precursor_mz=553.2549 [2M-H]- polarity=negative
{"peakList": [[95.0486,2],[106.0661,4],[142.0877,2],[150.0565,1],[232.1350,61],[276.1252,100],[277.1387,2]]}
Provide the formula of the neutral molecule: C15H19NO4. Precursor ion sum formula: C30H37N2O8-. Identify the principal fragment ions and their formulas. 276.1252 C15H18NO4-; 232.1350 C14H18NO2-; 106.0661 C7H8N-. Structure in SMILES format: Cc1ccc(C(=O)O)cc1NC(=O)CC1CCOCC1. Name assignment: 4-methyl-3-[2-(oxan-4-yl)acetamido]benzoic acid. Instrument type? Bruker timsTOF Pro 2. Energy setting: 20/40/60 eV combined. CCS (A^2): 238.9.
